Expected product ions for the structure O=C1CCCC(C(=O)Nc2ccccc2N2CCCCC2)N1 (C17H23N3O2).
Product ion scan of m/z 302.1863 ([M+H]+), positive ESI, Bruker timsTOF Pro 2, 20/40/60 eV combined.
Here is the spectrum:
m/z 302.187 (I 100) C17H24N3O2+; m/z 177.139 (I 32) C11H17N2+; m/z 98.061 (I 31) C5H8NO+; m/z 175.124 (I 7) C11H15N2+; m/z 173.108 (I 5) C11H13N2+; m/z 187.123 (I 5) C12H15N2+; m/z 121.077 (I 4) C7H9N2+; m/z 70.066 (I 4) C4H8N+; m/z 119.061 (I 4) C7H7N2+; m/z 284.175 (I 2) C17H22N3O+; m/z 108.069 (I 2) C6H8N2+
Collision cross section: 172.4
